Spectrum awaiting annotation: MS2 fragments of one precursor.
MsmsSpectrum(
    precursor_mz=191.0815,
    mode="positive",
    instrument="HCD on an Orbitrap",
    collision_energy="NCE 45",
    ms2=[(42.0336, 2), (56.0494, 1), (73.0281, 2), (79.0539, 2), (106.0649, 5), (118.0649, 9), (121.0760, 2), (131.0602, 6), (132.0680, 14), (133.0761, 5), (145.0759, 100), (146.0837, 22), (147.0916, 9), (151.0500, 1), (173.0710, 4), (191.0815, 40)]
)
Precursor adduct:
[M+H]+
Neutral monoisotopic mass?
190.0742
The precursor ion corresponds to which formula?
C10H11N2O2+
Fragmentation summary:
147.0916 C9H11N2+, 146.0837 C9H10N2+, 145.0759 C9H9N2+, 132.0680 C8H8N2+, 131.0602 C8H7N2+
Note: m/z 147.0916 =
C9H11N2+
What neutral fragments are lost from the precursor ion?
CO2 (carbon dioxide) to 147.0916; CH2O2 (formic acid (or H2O + CO)) to 145.0759; C2H4O2 (acetic acid) to 131.0602
Write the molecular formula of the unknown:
C10H10N2O2
Unsaturation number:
7
Which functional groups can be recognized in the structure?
carboxylic acid; benzene ring; imidazole
Putative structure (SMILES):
Cc1ccc2ncn(CC(=O)O)c2c1
